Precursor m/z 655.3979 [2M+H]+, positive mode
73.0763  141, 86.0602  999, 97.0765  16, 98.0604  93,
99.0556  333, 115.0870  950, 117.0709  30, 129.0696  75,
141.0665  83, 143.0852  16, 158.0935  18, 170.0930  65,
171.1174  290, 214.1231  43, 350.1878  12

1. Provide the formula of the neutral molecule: C19H25N3O2
2. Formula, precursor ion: C38H51N6O4+
3. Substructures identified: lactam, urea, benzene ring
4. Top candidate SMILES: O=C1CCN(C(=O)NCC2CC23CCCc2ccccc23)CCN1
5. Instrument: Bruker timsTOF Pro 2
6. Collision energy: 60 eV
7. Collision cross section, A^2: 243.9
